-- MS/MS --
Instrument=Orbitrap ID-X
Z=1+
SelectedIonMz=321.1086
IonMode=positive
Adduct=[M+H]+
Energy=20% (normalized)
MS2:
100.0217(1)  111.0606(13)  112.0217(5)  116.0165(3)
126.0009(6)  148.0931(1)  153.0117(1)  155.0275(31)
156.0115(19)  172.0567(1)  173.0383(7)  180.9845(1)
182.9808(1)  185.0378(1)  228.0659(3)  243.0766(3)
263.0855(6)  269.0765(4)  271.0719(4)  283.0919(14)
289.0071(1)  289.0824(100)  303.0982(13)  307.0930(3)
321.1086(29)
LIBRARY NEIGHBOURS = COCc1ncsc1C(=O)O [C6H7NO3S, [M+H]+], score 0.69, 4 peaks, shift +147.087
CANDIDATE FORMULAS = C9H22Cl2N4O4 (-1.5 ppm), C13H18F2N2O3S (+2.2 ppm), C13H21O7P (-3.6 ppm), C10H17ClN6O4 (+4.2 ppm); 38 CHNOPSFCl formulas within 5 ppm
FORMULA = C13H18F2N2O3S
SMILES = COCc1ncc(C(=O)NCC2(O)CCC(F)(F)CC2)s1
